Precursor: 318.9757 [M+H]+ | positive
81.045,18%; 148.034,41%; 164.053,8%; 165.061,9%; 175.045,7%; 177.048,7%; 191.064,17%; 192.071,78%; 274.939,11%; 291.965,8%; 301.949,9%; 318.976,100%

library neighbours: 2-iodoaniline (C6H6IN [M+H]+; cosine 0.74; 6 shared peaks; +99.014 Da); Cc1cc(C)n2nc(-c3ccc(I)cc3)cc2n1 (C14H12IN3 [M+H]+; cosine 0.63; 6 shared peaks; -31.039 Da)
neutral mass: 317.9688
formula: C10H11IN2S
fragments: 274.939 C9H8IS+, 192.071 C10H12N2S+, 191.064 C10H11N2S+, 148.034 C9H8S+, 81.045 C4H5N2+
neutral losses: I (an iodine radical) to 192.071; HI (hydrogen iodide) to 191.064
smiles: Cc1sc(C)c(C2C=CNC=N2)c1I
instrument: Orbitrap ID-X
collision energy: 20% (normalized)
